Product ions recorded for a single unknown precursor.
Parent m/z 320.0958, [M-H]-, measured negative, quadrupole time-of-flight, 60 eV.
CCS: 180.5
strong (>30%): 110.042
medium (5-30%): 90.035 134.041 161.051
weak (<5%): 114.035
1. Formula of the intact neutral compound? C17H12FN5O
2. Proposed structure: O=C(Nc1ccc2nccn2c1)c1ccn(-c2ccc(F)cc2)n1
3. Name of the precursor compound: 1-(4-fluorophenyl)-N-{imidazo[1,2-a]pyridin-6-yl}-1H-pyrazole-3-carboxamide
